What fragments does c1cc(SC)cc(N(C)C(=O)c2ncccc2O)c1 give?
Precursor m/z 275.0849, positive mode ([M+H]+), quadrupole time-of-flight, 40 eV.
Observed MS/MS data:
Peak m/z  intensity  assignment
66.034  4  C4H4N+
94.029  100  C5H4NO+
106.066  12  C7H8N+
107.073  11  C7H9N+
122.024  10  C6H4NO2+
139.046  48  C7H9NS+
154.069  27  C8H12NS+
CCS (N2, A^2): 157.7
